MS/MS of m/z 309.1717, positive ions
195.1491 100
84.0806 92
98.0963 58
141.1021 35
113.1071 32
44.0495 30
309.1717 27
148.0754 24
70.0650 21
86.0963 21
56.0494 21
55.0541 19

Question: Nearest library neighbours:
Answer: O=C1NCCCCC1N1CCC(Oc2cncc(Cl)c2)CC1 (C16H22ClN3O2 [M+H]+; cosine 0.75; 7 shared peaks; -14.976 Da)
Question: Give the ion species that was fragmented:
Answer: [M+H]+
Question: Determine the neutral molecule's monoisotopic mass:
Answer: 308.1649
Question: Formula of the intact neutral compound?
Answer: C15H21FN4O2
Question: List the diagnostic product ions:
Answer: 84.0806 = tetrahydropyridinium (piperidine type)
Question: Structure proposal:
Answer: O=C1NCCCCC1N1CCC(Oc2ncc(F)cn2)CC1
Question: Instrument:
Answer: Orbitrap ID-X, MSn scans merged into one pseudo-MS2
Question: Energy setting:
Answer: stepped or merged NCE 20/30/40/60
